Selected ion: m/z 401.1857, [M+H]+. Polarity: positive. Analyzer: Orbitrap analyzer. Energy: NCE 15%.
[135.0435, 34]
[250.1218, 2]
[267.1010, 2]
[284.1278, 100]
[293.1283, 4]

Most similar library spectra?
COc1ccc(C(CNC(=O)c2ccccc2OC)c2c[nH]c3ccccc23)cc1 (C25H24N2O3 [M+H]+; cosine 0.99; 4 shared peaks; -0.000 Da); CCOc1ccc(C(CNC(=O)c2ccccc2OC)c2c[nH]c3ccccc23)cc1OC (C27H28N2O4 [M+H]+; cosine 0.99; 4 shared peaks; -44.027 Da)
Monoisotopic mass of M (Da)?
400.1787
Composition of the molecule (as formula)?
C25H24N2O3
Annotated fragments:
293.1283 C18H17N2O2+, 284.1278 C17H18NO3+, 135.0435 C8H7O2+
SMILES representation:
COc1ccc(C(CNC(=O)c2cccc(OC)c2)c2c[nH]c3ccccc23)cc1
What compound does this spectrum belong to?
N-[2-(1H-indol-3-yl)-2-(4-methoxyphenyl)ethyl]-3-methoxybenzamide
